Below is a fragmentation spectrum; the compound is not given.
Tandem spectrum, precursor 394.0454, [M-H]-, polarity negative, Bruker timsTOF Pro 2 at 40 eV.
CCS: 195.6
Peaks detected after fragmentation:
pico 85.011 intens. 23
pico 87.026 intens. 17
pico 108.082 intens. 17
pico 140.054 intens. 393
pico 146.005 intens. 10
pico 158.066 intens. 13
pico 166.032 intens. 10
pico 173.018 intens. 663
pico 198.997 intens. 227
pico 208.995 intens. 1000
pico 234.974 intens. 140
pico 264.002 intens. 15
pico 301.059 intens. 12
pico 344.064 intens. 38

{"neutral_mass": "395.0529", "precursor_ion": "C17H17ClN3O2S2-", "fragments": "234.974 C10H4ClN2OS-, 208.995 C9H6ClN2S-, 198.997 C10H3N2OS-, 173.018 C9H5N2S-, 140.054 C7H10NS-", "formula": "C17H18ClN3O2S2", "rdbe": "10", "groups": "urea; pyridine; thiophene; aryl chloride", "name": "N-[6-(5-chlorothiophen-2-yl)pyridin-3-yl]-9-oxo-9lambda4-thia-3-azabicyclo[4.2.1]nonane-3-carboxamide", "smiles": "N(C(=O)N1CCC2CCC(C1)S2=O)c1ccc(-c2ccc(Cl)s2)nc1"}
